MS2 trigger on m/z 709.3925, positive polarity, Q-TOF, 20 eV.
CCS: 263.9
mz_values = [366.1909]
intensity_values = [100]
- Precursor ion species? [2M+Na]+
- Top-ranked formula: C18H25N5O2
- Determine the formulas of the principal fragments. 366.1909 C18H25N5NaO2+
